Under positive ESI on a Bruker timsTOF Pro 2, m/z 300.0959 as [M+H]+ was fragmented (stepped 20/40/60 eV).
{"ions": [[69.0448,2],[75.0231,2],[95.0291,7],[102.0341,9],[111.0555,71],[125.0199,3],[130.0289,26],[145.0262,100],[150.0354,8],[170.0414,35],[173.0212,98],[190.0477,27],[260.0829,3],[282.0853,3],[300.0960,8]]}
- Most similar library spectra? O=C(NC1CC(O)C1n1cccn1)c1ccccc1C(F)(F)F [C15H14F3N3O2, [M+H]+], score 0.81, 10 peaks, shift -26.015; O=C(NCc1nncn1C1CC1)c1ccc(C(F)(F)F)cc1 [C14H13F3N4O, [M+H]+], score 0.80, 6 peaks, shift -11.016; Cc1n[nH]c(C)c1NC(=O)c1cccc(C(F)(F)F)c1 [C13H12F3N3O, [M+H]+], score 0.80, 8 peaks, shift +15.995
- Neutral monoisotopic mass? 299.0882
- Possible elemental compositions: C15H16ClF2NO (-0.8 ppm), C13H12F3N3O2 (+1.5 ppm), C9H19FN3O3PS (+5.8 ppm); 39 CHNOPSFCl formulas within 10 ppm
- Assigned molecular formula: C13H12F3N3O2
- Predicted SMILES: Cc1noc(CCNC(=O)c2ccccc2C(F)(F)F)n1
